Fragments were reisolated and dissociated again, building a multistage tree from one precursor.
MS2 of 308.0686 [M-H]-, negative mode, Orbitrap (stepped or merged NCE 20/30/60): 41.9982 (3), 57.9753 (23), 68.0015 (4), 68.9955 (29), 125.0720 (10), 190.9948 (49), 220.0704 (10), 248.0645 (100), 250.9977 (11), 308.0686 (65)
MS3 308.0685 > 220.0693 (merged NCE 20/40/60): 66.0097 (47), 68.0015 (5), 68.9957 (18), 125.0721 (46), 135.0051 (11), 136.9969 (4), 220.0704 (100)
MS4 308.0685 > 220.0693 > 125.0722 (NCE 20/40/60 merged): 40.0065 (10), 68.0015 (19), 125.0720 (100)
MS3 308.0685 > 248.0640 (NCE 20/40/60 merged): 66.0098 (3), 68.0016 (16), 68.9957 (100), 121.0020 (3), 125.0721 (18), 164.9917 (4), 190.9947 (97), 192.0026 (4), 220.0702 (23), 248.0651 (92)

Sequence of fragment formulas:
C11H13F3N3O2S- -(FH5O2S)-> C11H8F2N3-
C11H13F3N3O2S- -(C2H4S)-> C9H9F3N3O2-
Q: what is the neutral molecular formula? C11H14F3N3O2S
Q: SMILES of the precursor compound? C(C)(C)(C)C(=O)NC1(C(F)(F)F)N=C2SCCN2C1=O
